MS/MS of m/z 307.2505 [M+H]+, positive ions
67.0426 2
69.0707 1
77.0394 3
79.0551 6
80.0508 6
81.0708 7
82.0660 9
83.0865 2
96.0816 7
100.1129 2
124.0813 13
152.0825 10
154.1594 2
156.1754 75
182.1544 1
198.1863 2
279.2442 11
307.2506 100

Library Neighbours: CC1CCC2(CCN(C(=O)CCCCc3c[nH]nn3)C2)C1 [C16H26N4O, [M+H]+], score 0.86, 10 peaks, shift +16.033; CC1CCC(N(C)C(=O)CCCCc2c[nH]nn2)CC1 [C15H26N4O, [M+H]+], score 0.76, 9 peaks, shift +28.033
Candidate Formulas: C14H31FN4O2 (+0.4 ppm), C15H35N2O2P (-1.3 ppm), C16H35ClN2O (-1.9 ppm), C17H30N4O (+4.1 ppm); 7 CHNOPSFCl formulas within 10 ppm
Formula: C17H30N4O
Fragments: 156.1754 C10H22N+, 152.0825 C7H10N3O+, 82.0660 C5H8N+
Rdbe: 5
Smiles: CC(C)(C)C1CCCN(C(=O)CCCCc2c[nH]nn2)CC1
Instrument: Bruker timsTOF Pro 2
Collision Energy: 20/40/60 eV combined
